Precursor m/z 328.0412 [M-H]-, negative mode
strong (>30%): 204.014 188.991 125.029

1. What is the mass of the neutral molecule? 329.0482
2. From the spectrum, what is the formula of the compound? C12H12FN3O5S
3. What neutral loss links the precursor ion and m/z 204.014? C5H4N2O2
4. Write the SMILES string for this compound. COc1ccc(S(=O)(=O)Nc2cc(C(=O)O)n(C)n2)cc1F
5. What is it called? 3-(3-fluoro-4-methoxybenzenesulfonamido)-1-methyl-1H-pyrazole-5-carboxylic acid
6. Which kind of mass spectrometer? Bruker timsTOF Pro 2
7. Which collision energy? 40 eV
8. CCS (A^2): 166.3
